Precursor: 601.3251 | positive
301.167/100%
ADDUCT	[2M+H]+
NEUTRAL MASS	300.1586
FORMULA	C16H20N4O2
FRAGMENTS	301.167 C16H21N4O2+
INSTRUMENT	Bruker timsTOF Pro 2
COLLISION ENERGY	20/40/60 eV combined
CCS	237.2
